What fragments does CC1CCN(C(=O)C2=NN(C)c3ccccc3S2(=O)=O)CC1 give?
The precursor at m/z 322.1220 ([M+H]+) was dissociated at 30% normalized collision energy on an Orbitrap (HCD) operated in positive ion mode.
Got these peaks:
intense (above 30% of base peak): 106.0650 / 122.0600 / 126.0912 / 151.0323 / 241.0278 / 322.1219. moderate (5-30%): 83.0854 / 92.0494 / 124.0214 / 152.0164 / 170.0271 / 223.0175.
